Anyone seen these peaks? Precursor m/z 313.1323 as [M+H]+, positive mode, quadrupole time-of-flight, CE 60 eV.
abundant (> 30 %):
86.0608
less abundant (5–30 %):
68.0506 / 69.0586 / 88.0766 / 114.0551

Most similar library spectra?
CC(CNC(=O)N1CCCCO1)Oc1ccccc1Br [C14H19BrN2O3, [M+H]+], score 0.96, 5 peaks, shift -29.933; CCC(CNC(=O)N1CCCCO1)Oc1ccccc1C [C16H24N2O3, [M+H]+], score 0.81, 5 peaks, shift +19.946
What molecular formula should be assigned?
C15H21ClN2O3
Fragment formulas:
114.0551 C5H8NO2+, 88.0766 C4H10NO+, 86.0608 C4H8NO+
Product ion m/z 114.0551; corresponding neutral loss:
C10H14ClNO
Which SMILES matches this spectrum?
CCC(CNC(=O)N1CCCCO1)Oc1ccccc1Cl
State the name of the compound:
N-[2-(2-chlorophenoxy)butyl]-1,2-oxazinane-2-carboxamide
